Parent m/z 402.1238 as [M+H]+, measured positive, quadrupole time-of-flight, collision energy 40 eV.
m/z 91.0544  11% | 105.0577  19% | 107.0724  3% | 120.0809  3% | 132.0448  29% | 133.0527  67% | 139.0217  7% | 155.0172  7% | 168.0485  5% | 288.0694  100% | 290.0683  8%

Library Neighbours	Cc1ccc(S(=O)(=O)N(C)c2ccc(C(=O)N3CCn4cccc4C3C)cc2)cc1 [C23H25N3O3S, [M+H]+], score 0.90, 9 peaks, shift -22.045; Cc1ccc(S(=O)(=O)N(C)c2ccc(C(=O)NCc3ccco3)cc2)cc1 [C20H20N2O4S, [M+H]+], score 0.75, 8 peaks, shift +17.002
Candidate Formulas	C10H18ClF6N7O (-0.1 ppm), C18H19N5O4S (+1.9 ppm), C16H22ClFN5O2P (-4.6 ppm), C10H24Cl2F3N7S (+5.5 ppm), C13H17F2N9O2S (-7.2 ppm); 159 CHNOPSFCl formulas within 10 ppm
Formula	C18H19N5O4S
Fragments	288.0694 C15H14NO3S+; 132.0448 C8H6NO+; 105.0577 C7H7N+
Rdbe	12
Smiles	Cc1ccc(S(=O)(=O)N(C)c2ccc(C(=O)NCc3n[nH]c(=O)[nH]3)cc2)cc1
